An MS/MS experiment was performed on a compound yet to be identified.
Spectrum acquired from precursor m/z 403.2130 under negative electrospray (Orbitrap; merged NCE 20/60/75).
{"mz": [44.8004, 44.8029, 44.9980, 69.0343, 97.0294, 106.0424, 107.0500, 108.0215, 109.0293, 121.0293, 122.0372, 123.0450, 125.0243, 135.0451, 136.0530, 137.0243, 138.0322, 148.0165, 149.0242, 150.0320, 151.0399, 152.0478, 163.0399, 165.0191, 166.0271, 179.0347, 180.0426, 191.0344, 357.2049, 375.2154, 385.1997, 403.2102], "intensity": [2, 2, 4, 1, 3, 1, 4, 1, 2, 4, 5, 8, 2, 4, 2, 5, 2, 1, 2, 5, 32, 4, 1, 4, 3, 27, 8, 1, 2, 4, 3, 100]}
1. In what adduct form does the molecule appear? [M-H]-
2. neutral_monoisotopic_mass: 404.2199
3. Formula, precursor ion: C23H31O6-
4. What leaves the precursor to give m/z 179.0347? C14H24O2
5. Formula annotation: C23H32O6
6. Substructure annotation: aldehyde; phenol; alcohol; benzene ring
7. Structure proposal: CC1CCC2C(C)(C)C(O)C(O)CC2(C)C12Cc1c(O)cc(CO)c(C=O)c1O2
